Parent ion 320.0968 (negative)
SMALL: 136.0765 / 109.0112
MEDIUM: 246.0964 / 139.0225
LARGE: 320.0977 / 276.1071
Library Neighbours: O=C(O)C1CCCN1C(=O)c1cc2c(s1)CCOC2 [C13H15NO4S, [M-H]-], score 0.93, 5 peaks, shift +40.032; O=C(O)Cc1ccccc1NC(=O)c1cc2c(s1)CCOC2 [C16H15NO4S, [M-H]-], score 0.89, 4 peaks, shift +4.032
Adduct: [M-H]-
Formula: C16H19NO4S
Smiles: O=C(O)C1C2CCCC2CN1C(=O)c1cc2c(s1)CCOC2
Instrument: Bruker timsTOF Pro 2
Collision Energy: 20 eV
Ccs: 180.6
